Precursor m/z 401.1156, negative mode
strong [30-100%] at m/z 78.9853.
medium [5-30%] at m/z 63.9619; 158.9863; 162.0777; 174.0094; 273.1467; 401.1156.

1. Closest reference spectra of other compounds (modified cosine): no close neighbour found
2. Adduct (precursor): [M-H]-
3. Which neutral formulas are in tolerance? C11H21F3N8OS2 (-0.8 ppm), C18H21F3N2O3S (+0.9 ppm), C16H23F5N2S2 (+1.5 ppm), C14H25Cl2FN4O4 (-2.0 ppm), C23H18F4O2 (-3.5 ppm); 92 CHNOPSFCl formulas within 5 ppm
4. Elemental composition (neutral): C18H21F3N2O3S
5. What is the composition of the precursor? C18H20F3N2O3S-
6. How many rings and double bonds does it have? 8
7. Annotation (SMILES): CC(c1nc(C2(c3cccc(C(F)(F)F)c3)CCCCC2)no1)S(C)(=O)=O
8. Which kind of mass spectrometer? Orbitrap ID-X
9. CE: NCE 30%
